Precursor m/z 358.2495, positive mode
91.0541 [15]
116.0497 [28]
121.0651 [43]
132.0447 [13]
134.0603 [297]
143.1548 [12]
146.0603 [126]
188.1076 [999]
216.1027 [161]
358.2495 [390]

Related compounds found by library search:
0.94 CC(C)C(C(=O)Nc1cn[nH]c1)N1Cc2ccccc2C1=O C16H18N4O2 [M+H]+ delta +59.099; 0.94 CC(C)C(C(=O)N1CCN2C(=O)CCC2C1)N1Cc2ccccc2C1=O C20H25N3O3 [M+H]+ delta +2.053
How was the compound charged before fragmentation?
[M+H]+
Possible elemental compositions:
C13H33ClFN7O (+0.9 ppm), C21H31N3O2 (+1.7 ppm), C11H32FN9OS (-3.4 ppm), C10H31N9O5 (-7.3 ppm), C16H29F2N7 (-8.5 ppm); 23 CHNOPSFCl formulas within 10 ppm
What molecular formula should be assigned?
C21H31N3O2
Identify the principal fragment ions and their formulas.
216.1027 C13H14NO2+, 188.1076 C12H14NO+, 146.0603 C9H8NO+, 134.0603 C8H8NO+, 121.0651 C8H9O+
Connectivity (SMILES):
CCN(CC)C1CCN(C(=O)C(C(C)C)N2Cc3ccccc3C2=O)C1
Which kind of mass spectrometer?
Bruker timsTOF Pro 2
CE:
20/40/60 eV combined
Collision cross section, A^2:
182.8
